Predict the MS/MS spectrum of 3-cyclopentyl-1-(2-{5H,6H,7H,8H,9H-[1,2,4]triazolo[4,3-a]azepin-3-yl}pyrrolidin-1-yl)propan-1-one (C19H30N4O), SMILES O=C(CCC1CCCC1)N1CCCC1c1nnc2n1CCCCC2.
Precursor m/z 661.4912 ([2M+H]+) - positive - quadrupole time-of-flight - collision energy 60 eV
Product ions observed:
331.250   999 = C19H31N4O+, 138.103   353 = C7H12N3+, 207.161   229 = C11H19N4+, 70.065   54 = C4H8N+
